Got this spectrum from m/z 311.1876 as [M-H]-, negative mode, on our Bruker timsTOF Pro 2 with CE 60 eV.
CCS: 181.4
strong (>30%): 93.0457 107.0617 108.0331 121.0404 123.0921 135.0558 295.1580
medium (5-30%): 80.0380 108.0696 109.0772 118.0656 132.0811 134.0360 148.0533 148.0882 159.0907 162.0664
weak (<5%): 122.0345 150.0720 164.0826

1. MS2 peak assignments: 295.1580 C17H19N4O-; 135.0558 C7H7N2O-; 123.0921 C7H11N2-; 121.0404 C6H5N2O-; 118.0656 C8H8N-; 109.0772 C6H9N2-; 108.0331 C5H4N2O-; 107.0617 C6H7N2-
2. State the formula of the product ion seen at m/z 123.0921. C7H11N2-
3. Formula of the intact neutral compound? C18H24N4O
4. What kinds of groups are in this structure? amide; pyridine; piperidine; pyrazole
5. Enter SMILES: CC(C)(C)c1n[nH]cc1C(=O)N1CCCC(c2ccccn2)C1
